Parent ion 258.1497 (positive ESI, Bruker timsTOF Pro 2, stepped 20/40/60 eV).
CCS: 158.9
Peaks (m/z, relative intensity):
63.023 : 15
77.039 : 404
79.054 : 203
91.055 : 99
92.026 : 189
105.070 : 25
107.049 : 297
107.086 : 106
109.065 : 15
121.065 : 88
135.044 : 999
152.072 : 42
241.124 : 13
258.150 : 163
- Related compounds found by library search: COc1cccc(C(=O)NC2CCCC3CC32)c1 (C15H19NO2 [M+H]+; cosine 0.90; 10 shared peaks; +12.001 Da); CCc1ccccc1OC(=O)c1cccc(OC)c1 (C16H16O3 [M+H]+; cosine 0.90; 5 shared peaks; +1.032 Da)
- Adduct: [M+H-H2O]+
- MolecularFormula: C16H21NO3
- Main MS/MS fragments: 135.044 C8H7O2+, 107.049 C7H7O+, 77.039 C6H5+
- Predicted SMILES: COc1cccc(C(=O)NCC2CC23CCOCC3)c1
